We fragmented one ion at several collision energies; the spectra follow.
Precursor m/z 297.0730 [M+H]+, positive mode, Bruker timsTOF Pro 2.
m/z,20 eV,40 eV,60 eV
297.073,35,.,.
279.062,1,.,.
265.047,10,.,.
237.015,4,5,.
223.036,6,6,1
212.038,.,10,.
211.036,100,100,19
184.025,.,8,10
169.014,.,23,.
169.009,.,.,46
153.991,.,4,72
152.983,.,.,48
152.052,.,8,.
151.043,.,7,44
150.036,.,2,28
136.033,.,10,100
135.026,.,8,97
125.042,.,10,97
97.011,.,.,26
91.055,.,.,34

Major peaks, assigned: 265.047 C12H13N2OS2+; 211.036 C9H11N2S2+; 97.011 C5H5S+
From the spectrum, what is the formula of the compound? C13H16N2O2S2
Molecular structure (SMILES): COCCC(=O)Nc1nc(-c2ccc(C)s2)c(C)s1
